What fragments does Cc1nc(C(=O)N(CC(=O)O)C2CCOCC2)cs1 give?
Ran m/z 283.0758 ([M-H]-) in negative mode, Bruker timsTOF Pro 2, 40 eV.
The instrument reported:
> [98.007, 9%] "C4H4NS-"
> [114.002, 8%] "C4H4NOS-"
> [120.033, 3%]
> [138.997, 3%] "C5H3N2OS-"
> [152.055, 6%]
> [154.021, 3%] "C6H6N2OS-"
> [168.049, 3%]
> [175.088, 2%]
> [179.029, 3%] "C8H7N2OS-"
> [180.000, 4%] "C7H4N2O2S-"
> [194.052, 4%] "C9H10N2OS-"
> [198.060, 100%]
Collision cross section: 169.3
